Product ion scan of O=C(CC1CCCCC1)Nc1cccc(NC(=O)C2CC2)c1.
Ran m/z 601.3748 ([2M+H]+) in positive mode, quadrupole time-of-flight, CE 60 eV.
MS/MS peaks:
+++, above 30% of base peak: m/z 177.105, 301.190
++, 5-30%: m/z 109.076, 283.179
+, below 5%: m/z 69.031, 92.050, 97.100, 160.075, 178.126, 233.157, 233.167
CCS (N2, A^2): 253.5
